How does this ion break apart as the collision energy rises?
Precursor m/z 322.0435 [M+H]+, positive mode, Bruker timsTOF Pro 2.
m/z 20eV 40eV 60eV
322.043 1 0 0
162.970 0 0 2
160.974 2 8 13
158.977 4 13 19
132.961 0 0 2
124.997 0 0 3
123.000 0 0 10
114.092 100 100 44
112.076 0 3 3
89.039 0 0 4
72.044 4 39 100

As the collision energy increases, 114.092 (C6H12NO+) gives way to 72.044 (C3H6NO+) as the dominant ion.
1. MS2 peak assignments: 158.977 C7H5Cl2+, 114.092 C6H12NO+, 72.044 C3H6NO+
2. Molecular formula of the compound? C13H17Cl2NO2S
3. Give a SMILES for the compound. CN(C)C(=O)CCCS(=O)Cc1ccc(Cl)c(Cl)c1
